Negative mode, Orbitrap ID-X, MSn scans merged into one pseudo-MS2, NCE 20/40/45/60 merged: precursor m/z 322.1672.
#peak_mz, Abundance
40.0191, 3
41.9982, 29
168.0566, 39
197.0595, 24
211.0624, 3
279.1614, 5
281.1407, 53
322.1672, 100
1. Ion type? [M-H]-
2. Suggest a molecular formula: C18H21N5O
3. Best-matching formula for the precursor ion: C18H20N5O-
4. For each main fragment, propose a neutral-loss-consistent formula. 281.1407 C16H17N4O-, 211.0624 C11H7N4O-, 168.0566 C10H6N3-
5. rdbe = 11
6. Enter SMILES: c1(-c2nnc(NCC3CCCCC3)c3ccccc23)nnc(C)o1
7. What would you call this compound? N-(CYCLOHEXYLMETHYL)-4-(5-METHYL-1,3,4-OXADIAZOL-2-YL)PHTHALAZIN-1-AMINE
